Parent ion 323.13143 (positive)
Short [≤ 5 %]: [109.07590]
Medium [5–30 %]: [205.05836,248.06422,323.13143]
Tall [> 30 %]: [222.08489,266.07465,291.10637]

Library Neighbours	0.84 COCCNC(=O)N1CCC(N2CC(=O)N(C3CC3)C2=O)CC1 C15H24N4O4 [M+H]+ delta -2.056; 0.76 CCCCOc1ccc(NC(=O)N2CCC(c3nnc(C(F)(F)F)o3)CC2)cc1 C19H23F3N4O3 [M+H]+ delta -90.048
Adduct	[M+H]+
Neutral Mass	322.1253
Formula	C12H17F3N4O3
Fragments	291.10637 C11H14F3N4O2+; 248.06422 C9H9F3N3O2+; 222.08489 C8H11F3N3O+; 205.05836 C8H8F3N2O+; 109.07590 C6H9N2+
Neutral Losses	CH4O (methanol) to 291.10637
Smiles	COCCNC(=O)N1CCC(c2nnc(C(F)(F)F)o2)CC1
Instrument	Orbitrap ID-X
Collision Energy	NCE 30
